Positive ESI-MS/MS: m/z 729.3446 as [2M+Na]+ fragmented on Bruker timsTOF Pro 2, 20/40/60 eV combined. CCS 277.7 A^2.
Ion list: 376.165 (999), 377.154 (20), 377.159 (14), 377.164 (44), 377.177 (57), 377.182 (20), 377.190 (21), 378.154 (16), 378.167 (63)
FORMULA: C17H27N3O3S
